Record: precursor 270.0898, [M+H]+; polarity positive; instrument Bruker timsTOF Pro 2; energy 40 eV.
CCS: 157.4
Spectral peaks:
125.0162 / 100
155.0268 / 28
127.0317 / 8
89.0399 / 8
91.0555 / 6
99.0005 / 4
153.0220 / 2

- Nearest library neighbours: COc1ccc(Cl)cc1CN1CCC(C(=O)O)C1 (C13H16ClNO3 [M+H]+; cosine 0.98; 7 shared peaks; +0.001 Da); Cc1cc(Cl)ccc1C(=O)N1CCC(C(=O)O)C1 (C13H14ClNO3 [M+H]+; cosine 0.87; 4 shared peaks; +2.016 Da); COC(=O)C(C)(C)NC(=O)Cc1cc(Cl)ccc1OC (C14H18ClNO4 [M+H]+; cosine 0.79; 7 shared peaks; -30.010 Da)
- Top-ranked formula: C13H16ClNO3
- Annotated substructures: carboxylic acid; methoxy; tertiary amine; benzene ring; pyrrolidine; aryl chloride
- Putative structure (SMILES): COc1ccc(Cl)cc1CN1CCCC1C(=O)O
